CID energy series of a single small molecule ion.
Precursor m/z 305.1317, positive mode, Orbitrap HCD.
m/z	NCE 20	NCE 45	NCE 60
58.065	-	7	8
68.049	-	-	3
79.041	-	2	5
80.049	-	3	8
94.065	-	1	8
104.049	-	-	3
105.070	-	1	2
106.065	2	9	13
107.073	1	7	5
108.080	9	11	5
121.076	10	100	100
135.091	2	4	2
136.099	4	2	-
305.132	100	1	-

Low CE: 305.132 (C16H21N2O2S+) most intense. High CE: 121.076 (C7H9N2+) most intense.
ADDUCT: [M+H]+
FRAGMENTS: 121.076 C7H9N2+; 108.080 C7H10N+; 106.065 C7H8N+
FORMULA: C16H20N2O2S
SMILES: Cc1ccc(C)c(S(=O)(=O)N(C)C(C)c2cccnc2)c1
